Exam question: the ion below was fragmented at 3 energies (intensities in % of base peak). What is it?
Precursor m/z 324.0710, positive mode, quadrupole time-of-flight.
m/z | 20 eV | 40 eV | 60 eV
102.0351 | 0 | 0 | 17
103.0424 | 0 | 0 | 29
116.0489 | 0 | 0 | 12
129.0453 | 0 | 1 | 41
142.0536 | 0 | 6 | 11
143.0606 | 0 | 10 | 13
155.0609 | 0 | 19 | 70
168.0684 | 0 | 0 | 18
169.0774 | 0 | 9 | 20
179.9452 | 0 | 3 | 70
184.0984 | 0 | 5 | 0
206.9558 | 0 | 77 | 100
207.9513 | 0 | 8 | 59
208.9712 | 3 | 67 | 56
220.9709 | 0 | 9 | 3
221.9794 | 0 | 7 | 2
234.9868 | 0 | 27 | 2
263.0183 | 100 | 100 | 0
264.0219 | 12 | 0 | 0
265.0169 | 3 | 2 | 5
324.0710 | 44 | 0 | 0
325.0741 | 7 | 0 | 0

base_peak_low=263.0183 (C12H12BrN2+); base_peak_high=206.9558 (C8H4BrN2+)
{"adduct": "[M+H]+", "fragments": "263.0183 C12H12BrN2+, 234.9868 C10H8BrN2+, 208.9712 C8H6BrN2+, 206.9558 C8H4BrN2+, 179.9452 C7H3BrN+, 169.0774 C11H9N2+, 168.0684 C11H8N2+, 155.0609 C10H7N2+", "formula": "C14H18BrN3O", "smiles": "N#Cc1ccc(N2CCC(NCCO)CC2)c(Br)c1", "name": "3-bromo-4-{4-[(2-hydroxyethyl)amino]piperidin-1-yl}benzonitrile"}
